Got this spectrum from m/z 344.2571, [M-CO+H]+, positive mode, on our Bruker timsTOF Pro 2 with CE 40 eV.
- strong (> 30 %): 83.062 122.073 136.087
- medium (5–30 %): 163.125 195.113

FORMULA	C19H29N7O
SMILES	C1(O)CC(CN(C)C)N(c2cc(NC3CC(Cn4ccnc4)C3)ncn2)C1
